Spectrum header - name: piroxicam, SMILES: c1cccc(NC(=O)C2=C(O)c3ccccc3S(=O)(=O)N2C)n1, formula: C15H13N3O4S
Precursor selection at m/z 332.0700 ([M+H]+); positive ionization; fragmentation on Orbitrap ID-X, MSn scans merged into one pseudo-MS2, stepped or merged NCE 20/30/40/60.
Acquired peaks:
Mz 332.070 Int 5 | Mz 210.022 Int 2 | Mz 164.082 Int 20 | Mz 123.055 Int 4 | Mz 121.040 Int 53 | Mz 96.044 Int 56 | Mz 95.060 Int 100 | Mz 78.034 Int 24 | Mz 51.023 Int 29 | Mz 44.049 Int 4
